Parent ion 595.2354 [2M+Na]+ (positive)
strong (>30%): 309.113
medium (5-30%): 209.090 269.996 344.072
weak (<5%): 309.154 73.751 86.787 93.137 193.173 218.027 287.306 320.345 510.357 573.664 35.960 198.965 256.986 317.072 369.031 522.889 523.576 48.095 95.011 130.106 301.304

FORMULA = C15H15FN4O
RDBE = 10
GROUPS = amide; pyridine; pyrazole; aryl fluoride
SMILES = C1CC2(C1)CC2C(=O)Nc1ccn(-c2ncccc2F)n1
INSTRUMENT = Bruker timsTOF Pro 2
COLLISION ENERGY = 20/40/60 eV combined
CCS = 224.7
